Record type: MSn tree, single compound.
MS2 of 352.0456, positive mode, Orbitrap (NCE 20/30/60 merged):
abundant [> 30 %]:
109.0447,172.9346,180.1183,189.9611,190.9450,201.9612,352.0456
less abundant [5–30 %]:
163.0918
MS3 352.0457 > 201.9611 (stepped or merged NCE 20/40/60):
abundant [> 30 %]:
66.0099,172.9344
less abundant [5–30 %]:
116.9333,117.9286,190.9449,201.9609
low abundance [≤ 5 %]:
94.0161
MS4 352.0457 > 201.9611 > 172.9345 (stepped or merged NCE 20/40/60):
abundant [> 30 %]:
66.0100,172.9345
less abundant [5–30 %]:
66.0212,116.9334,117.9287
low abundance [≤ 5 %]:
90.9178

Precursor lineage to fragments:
C15H16BrFN3O+ -(C10H11F)-> C5H5BrN3O+ -(CH3N)-> C4H2BrN2O+
adduct: [M+H]+
formula: C15H15BrFN3O
smiles: O=C(c1[nH]ncc1Br)N1CCCC1Cc1cccc(F)c1
